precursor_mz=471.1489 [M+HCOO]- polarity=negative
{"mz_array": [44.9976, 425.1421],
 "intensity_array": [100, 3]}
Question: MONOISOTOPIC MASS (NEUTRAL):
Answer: 426.1501
Question: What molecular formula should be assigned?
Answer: C24H26O5S
Question: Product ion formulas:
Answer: 425.1421 C24H25O5S-
Question: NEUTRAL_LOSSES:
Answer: CH2O2 (formic acid from the adduct) to 425.1421
Question: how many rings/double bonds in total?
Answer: 12
Question: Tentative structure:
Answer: Cc1ccc(C2OC(CO)C(O)C(O)C2O)cc1Cc1ccc(-c2ccccc2)s1
Question: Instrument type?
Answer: Orbitrap ID-X
Question: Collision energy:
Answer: 20% (normalized)
